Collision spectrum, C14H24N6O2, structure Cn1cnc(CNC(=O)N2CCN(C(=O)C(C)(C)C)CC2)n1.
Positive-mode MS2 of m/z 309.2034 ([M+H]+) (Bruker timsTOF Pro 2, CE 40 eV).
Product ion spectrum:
85.076, 24 / 87.093, 424 / 96.056, 999 / 113.071, 87 / 139.062, 275 / 154.123, 32 / 171.150, 40
CCS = 168.6
